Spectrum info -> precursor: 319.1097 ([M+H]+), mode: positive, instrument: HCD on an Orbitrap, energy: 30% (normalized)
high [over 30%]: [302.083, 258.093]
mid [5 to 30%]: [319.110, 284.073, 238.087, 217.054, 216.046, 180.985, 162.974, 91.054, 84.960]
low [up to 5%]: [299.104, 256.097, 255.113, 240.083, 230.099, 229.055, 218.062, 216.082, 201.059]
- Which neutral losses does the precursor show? H3N (ammonia) to 302.083, FH (hydrogen fluoride) to 299.104
- What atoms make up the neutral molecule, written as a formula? C16H15FN2O4
- Which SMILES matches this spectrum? CC1COc2c(C3(N)CC3)c(F)cc3c(=O)c(C(=O)O)cn1c23
- Molecule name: Pazufloxacin
